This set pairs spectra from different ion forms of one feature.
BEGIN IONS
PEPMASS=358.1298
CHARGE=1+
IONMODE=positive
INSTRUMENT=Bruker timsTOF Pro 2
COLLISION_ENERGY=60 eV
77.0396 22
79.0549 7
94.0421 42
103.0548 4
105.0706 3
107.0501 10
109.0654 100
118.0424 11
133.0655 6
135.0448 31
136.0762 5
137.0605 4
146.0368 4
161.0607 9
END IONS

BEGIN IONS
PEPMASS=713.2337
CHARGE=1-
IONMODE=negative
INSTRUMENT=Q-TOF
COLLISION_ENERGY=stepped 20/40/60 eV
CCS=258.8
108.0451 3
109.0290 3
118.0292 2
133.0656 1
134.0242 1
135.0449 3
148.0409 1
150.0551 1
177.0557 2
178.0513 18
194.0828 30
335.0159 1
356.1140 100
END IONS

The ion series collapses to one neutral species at 357.1225 from 358.1298 as [M+H]+, 357.1205 from 713.2337 as [2M-H]-.
Give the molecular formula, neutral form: C19H19NO6. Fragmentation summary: from the [2M-H]- precursor, 356.1140 C19H18NO6-, 194.0828 C10H12NO3-, 178.0513 C9H8NO3-. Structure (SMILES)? C(=O)(O)CC(NC(=O)C1COc2ccccc2O1)c1cccc(OC)c1.
